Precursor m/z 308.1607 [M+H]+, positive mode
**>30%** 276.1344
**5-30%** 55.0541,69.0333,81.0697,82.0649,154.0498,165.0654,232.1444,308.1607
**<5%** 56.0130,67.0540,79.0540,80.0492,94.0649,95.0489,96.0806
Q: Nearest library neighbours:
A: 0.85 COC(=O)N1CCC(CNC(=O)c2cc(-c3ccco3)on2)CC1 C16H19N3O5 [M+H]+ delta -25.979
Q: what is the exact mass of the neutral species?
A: 307.1532
Q: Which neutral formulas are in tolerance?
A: C15H21N3O4 (+0.7 ppm), C15H27ClFNS (-0.8 ppm), C16H17N7 (-3.6 ppm); 11 CHNOPSFCl formulas within 5 ppm
Q: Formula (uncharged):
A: C15H21N3O4
Q: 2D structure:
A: COC(=O)N1CCC(CNC(=O)c2cc(C3CC3)on2)CC1
Q: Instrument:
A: Orbitrap ID-X
Q: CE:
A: NCE 15/20/60 merged
